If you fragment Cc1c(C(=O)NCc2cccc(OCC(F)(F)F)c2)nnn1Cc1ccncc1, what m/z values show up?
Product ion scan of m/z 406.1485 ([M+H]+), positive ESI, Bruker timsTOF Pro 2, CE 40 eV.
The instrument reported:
189.053:359 188.082:84 174.073:127 173.071:172 160.087:134 147.088:154 146.076:200 145.076:198 133.075:80 132.068:109 107.061:99 93.058:999
